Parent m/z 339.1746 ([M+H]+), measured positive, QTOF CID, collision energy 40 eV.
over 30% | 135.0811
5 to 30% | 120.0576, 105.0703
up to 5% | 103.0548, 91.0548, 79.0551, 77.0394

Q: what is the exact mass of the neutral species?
338.1664
Which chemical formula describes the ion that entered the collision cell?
C17H27N2O3S+
What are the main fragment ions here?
135.0811 C9H11O+, 120.0576 C8H8O+, 105.0703 C8H9+, 103.0548 C8H7+
What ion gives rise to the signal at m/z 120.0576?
C8H8O+
Anyone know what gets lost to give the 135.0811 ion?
C8H16N2O2S
Diagnostic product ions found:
91.0548 = benzyl/tropylium, 77.0394 = phenyl
Molecular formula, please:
C17H26N2O3S
Sum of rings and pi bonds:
6
Anyone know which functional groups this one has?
methoxy; tertiary amine; sulfonamide; benzene ring; pyrrolidine
Give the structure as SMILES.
COc1cc(CN2CCC(S(=O)(=O)N3CCCC3)C2)ccc1C
Give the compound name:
1-[(3-methoxy-4-methylphenyl)methyl]-3-(pyrrolidine-1-sulfonyl)pyrrolidine
